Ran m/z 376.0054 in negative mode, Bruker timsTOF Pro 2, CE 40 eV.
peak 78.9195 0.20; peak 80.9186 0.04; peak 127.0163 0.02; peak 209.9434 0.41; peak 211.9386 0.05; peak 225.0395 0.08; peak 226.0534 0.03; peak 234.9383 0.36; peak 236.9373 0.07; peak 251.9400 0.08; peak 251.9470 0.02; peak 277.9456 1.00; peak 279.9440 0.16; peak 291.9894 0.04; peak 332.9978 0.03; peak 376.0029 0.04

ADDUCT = [M-H]-
FORMULA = C14H12BrN5O3
FRAGMENTS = 78.9195 Br-
GROUPS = lactam, benzene ring, imidazole, aryl bromide
SMILES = O=C1CCC(c2noc(-c3cc(Br)cc4[nH]c(=O)[nH]c34)n2)CN1
